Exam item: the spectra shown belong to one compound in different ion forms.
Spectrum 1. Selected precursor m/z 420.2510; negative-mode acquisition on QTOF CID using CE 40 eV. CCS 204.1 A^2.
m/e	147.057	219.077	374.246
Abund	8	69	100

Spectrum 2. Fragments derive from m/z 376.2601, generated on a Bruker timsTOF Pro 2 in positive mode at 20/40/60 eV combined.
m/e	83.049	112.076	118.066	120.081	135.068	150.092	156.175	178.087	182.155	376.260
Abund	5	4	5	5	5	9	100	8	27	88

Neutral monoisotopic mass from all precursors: 375.2528 from 420.2510 as [M+HCOO]-, 375.2528 from 376.2601 as [M+H]+.
Formula: C21H33N3O3
Fragments: from the [M+H]+ precursor, 182.155 C11H20NO+; 178.087 C10H12NO2+; 156.175 C10H22N+; 150.092 C9H12NO+; 118.066 C8H8N+
Smiles: COCC(=O)Nc1cccc(CNC(=O)N2CCC(C)(C)CC(C)(C)C2)c1
